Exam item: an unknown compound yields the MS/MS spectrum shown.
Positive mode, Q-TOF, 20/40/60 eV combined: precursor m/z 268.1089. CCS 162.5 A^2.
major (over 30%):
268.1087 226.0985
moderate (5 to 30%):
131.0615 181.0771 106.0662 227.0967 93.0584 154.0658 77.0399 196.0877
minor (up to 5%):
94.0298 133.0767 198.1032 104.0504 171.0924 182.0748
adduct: [M+H]+
formula: C15H13N3O2
smiles: CC(=O)Nc1cc(-c2ccoc2)nn1-c1ccccc1
